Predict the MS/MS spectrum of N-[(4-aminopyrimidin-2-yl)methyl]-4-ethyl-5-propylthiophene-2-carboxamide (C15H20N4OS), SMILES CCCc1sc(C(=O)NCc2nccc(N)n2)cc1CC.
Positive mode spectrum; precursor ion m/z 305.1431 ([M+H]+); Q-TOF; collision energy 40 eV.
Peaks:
91.0551:2 124.0349:9[C7H8S+] 152.0298:13 181.0688:100[C10H13OS+]
Collision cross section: 180.6
